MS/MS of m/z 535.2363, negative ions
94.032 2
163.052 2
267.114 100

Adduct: [2M-H]-
Formula: C16H16N2O2
Smiles: O=C(c1cncc(O)c1)N1CCC(c2ccccc2)C1
Instrument: Bruker timsTOF Pro 2
Collision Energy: 20/40/60 eV combined
Ccs: 220.5
